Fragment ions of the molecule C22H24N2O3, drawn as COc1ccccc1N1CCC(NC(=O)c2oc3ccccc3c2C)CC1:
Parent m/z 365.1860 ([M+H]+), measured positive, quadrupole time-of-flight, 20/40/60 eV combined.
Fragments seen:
  (120.0447, 6) [C7H6NO+]
  (121.0534, 9) [C7H7NO+]
  (134.0605, 5) [C8H8NO+]
  (135.0681, 2) [C8H9NO+]
  (136.0763, 17) [C8H10NO+]
  (148.0762, 2) [C9H10NO+]
  (159.0445, 16) [C10H7O2+]
  (162.0923, 10) [C10H12NO+]
  (174.0923, 6) [C11H12NO+]
  (190.1235, 48) [C12H16NO+]
  (242.1187, 4) [C15H16NO2+]
  (365.1881, 100) [C22H25N2O3+]
Ion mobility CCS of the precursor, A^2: 191.3
